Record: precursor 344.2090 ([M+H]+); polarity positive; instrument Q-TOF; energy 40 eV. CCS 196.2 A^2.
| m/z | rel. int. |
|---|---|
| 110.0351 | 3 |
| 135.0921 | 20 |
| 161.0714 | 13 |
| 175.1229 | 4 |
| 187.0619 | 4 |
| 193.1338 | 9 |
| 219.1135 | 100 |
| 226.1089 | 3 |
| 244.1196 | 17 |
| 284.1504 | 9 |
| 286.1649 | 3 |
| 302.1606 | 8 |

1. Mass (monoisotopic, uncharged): 343.2008
2. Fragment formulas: 244.1196 C12H14N5O+; 219.1135 C12H15N2O2+; 135.0921 C8H11N2+
3. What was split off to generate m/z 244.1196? C6H12O
4. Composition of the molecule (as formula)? C18H25N5O2
5. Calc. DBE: 9
6. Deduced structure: C1C(C)OC(C)CN1c1ccc(C(=O)Nc2ccnn2C(C)C)cn1
